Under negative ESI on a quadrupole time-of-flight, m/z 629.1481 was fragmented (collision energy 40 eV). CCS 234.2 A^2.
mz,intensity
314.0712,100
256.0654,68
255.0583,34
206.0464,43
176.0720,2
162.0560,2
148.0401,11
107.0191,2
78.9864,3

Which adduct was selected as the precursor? [2M-H]-. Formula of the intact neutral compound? C13H17NO6S. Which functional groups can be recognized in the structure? carboxylic acid, amide, sulfone, benzene ring. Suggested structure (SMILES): Cc1cc(OCC(=O)O)ccc1NC(=O)C(C)S(C)(=O)=O.
